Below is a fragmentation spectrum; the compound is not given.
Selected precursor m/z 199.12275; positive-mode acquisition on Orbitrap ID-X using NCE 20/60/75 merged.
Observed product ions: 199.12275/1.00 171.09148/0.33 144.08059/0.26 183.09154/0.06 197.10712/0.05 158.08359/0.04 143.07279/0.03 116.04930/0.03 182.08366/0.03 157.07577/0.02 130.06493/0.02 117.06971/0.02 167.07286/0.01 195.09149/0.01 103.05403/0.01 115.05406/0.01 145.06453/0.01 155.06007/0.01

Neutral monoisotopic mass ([M+H]+): 199.12275 - 1.0073 = 198.1155 Da
A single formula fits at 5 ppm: C13H14N2 (-1.1 ppm; RDBE 8).
Taking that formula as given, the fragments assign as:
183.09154 C12H11N2+, loss of CH4
171.09148 C11H11N2+, loss of ethylene (C2H4)
158.08359 C10H10N2+, loss of C3H5
143.07279 C10H9N+, loss of C3H6N
Matched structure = Tacrine, C13H14N2, C1CCc2c(nc3ccccc3c2N)C1
